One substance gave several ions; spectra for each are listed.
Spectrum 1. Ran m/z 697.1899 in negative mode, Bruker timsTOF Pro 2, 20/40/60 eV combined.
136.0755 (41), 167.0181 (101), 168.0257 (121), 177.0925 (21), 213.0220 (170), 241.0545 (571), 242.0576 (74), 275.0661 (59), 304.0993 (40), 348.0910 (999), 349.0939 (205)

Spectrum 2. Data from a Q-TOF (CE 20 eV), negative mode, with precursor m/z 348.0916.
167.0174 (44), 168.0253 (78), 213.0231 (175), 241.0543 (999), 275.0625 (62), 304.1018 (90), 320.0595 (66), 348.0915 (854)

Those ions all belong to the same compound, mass 349.0986 from 697.1899 as [2M-H]-; 349.0989 from 348.0916 as [M-H]-.
Q: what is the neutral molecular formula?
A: C17H19NO5S
Q: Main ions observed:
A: from the [M-H]- precursor, 320.0595 C15H14NO5S-; 304.1018 C16H18NO3S-; 275.0625 C14H13NO3S-; 213.0231 C9H9O4S-; 168.0253 C8H8O2S-
Q: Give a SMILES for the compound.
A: CCOc1ccccc1NS(=O)(=O)c1ccc(CCC(=O)O)cc1
Q: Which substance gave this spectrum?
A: 3-{4-[(2-ethoxyphenyl)sulfamoyl]phenyl}propanoic acid
